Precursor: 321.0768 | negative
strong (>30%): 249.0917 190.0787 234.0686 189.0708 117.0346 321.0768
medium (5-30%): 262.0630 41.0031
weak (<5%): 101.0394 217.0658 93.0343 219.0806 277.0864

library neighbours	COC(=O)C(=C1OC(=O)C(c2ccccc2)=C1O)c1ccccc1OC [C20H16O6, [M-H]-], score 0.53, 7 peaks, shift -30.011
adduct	[M-H]-
candidate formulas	C19H14O5 (-0.1 ppm), C11H18N2O7S (+1.9 ppm), C9H20FO9P (+3.7 ppm), C14H23ClO2S2 (+4.0 ppm); 41 CHNOPSFCl formulas within 5 ppm
formula	C19H14O5
smiles	c1ccccc1C1=C(O)C(=C(C(=O)OC)c2ccccc2)OC1=O
name	vulpinic acid
main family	Parmeliaceae
instrument	Orbitrap ID-X, MSn scans merged into one pseudo-MS2
collision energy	merged NCE 20/40/45/60
